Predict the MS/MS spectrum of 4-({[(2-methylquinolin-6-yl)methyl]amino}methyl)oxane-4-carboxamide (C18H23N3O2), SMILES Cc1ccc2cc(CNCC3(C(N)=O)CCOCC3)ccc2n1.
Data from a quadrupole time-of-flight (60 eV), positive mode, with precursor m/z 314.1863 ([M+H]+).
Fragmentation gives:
115.0547: 0.070; 127.0550: 0.021; 128.0602: 0.075; 129.0698: 0.047; 130.0659: 0.030; 141.0577: 0.090; 142.0654: 0.089; 143.0729: 0.044; 144.0813: 0.047; 154.0657: 0.074; 155.0727: 0.053; 156.0812: 0.638; 157.0889: 1.000; 171.0921: 0.034
CCS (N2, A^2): 181.0
